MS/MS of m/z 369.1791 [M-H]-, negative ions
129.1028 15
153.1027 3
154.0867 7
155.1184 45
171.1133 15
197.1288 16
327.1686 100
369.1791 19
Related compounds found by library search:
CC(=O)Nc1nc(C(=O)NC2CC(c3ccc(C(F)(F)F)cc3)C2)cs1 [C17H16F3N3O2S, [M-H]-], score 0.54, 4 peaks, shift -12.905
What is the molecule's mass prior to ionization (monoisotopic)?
370.1868
Which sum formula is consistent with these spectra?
C19H25F3N2O2
Which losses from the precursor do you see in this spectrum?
C2H2O (ketene) to 327.1686
Assigned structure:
CCC(C)C(NC(C)=O)C(=O)NC1CC(c2ccc(C(F)(F)F)cc2)C1
Instrument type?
Orbitrap ID-X
Energy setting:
30% (normalized)
